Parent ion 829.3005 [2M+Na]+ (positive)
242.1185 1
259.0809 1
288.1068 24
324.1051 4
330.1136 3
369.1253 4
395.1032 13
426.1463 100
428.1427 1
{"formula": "C20H25N3O4S", "rdbe": "10", "smiles": "CNC(=O)NC(=O)CCN1CCc2cc(OC)c(OC)cc2C1c1cccs1", "instrument": "Bruker timsTOF Pro 2", "collision_energy": "stepped 20/40/60 eV", "ccs": "283.1"}
